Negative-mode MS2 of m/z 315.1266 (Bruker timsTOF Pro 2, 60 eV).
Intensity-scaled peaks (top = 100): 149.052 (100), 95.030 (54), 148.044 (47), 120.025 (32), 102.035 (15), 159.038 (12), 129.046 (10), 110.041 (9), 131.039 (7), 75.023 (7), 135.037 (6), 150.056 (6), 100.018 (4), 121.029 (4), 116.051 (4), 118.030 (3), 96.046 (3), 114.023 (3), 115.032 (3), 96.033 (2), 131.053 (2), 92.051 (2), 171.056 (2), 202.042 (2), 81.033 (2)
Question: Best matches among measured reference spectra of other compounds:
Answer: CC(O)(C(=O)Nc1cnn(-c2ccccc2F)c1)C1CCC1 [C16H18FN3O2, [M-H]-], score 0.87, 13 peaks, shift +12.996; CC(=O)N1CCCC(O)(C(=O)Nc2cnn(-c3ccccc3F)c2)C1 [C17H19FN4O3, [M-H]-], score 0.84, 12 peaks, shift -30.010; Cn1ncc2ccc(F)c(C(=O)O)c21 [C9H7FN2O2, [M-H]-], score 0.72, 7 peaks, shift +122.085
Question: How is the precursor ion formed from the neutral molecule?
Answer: [M-H]-
Question: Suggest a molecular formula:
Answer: C16H17FN4O2
Question: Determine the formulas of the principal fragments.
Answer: 159.038 C9H4FN2-; 96.046 C5H6NO-; 95.030 C6H4F-; 75.023 C6H3-
Question: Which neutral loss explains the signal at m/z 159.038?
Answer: C7H12N2O2
Question: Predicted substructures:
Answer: amide, lactam, benzene ring, pyrazole, aryl fluoride
Question: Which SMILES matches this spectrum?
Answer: O=C(CC1CCCC(=O)N1)Nc1cnn(-c2ccccc2F)c1
